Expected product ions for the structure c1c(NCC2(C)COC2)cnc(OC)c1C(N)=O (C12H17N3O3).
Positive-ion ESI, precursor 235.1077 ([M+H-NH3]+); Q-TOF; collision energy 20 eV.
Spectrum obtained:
174.081[2](C10H10N2O+)  177.103[51](C10H13N2O+)  189.102[2](C11H13N2O+)  190.074[3](C10H10N2O2+)  192.091[3](C10H12N2O2+)  205.098[11](C11H13N2O2+)  207.113[3](C11H15N2O2+)  217.098[8](C12H13N2O2+)  235.108[100](C12H15N2O3+)
CCS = 147.8
